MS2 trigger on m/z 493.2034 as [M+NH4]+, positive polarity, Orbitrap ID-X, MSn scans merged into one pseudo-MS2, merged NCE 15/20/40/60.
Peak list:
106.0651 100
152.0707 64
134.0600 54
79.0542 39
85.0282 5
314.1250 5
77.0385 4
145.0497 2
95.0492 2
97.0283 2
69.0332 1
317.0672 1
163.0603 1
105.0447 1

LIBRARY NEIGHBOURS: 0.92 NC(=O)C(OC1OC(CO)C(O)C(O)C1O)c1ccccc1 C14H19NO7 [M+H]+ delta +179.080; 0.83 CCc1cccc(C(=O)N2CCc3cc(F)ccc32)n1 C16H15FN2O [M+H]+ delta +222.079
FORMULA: C20H29NO12
DIAGNOSTIC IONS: 77.0385 = phenyl
CLASS: Lipids and lipid-like molecules > Fatty Acyls > Fatty acyl glycosides
SMILES: NC(=O)C(OC1OC(COC2OC(CO)C(O)C(O)C2O)C(O)C(O)C1O)c1ccccc1
